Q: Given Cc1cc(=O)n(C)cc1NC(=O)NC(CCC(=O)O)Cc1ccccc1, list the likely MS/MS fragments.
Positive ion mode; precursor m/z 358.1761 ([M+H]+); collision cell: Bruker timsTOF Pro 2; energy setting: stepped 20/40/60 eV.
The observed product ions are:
117.0702 (46) (C9H9+)
122.0481 (30) (C6H6N2O+)
124.0634 (21) (C6H8N2O+)
137.0712 (22) (C7H9N2O+)
139.0869 (69) (C7H11N2O+)
150.0428 (31) (C7H6N2O2+)
165.0665 (1000) (C8H9N2O2+)
176.1071 (28) (C11H14NO+)
194.1180 (100) (C11H16NO2+)
358.1769 (296) (C19H24N3O4+)
